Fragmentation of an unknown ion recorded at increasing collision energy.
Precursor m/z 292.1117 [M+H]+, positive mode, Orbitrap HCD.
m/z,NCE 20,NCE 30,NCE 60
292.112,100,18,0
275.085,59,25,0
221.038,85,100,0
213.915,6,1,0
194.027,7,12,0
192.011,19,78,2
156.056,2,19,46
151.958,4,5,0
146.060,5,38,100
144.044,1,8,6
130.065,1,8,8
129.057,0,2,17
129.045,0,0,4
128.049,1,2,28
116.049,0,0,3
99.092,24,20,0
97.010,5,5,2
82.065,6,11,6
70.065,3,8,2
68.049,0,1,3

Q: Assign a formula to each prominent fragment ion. 275.085 C14H15N2O2S+; 221.038 C10H9N2O2S+; 194.027 C9H8NO2S+; 192.011 C9H6NO2S+; 129.057 C9H7N+; 128.049 C9H6N+; 99.092 C5H11N2+; 82.065 C5H8N+. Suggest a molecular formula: C14H17N3O2S. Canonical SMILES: NC1CCN(S(=O)(=O)c2cccc3cnccc23)CC1.
